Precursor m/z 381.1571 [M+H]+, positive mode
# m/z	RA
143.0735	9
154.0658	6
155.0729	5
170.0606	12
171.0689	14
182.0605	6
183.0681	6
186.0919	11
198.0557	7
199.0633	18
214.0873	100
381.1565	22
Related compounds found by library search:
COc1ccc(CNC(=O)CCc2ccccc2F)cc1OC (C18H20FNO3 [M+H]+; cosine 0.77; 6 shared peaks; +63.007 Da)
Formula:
C20H20N4O4
Which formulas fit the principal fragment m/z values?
214.0873 C13H12NO2+, 198.0557 C12H8NO2+, 186.0919 C12H12NO+, 182.0605 C12H8NO+, 170.0606 C11H8NO+, 155.0729 C11H9N+, 154.0658 C11H8N+, 143.0735 C10H9N+
Name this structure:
N-{[2-(3-methoxyphenoxy)pyridin-3-yl]methyl}-5,6-dimethyl-3-oxo-2,3-dihydropyridazine-4-carboxamide
Canonical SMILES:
COc1cccc(Oc2ncccc2CNC(=O)c2c(C)c(C)n[nH]c2=O)c1
Instrument:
Bruker timsTOF Pro 2
Which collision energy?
stepped 20/40/60 eV
Collision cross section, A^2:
193.7
